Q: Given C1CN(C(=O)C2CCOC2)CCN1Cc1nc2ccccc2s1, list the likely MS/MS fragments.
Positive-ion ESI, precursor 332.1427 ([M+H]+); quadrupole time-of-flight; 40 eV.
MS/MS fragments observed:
STRONG (over 30%)	99.0921 127.0872 197.1295
MEDIUM (5 to 30%)	70.0652 98.0843 99.0445 142.0871 148.0224 168.1025 234.1069
WEAK (up to 5%)	69.0340 71.0493 82.0652 84.0684 97.0290 101.1075
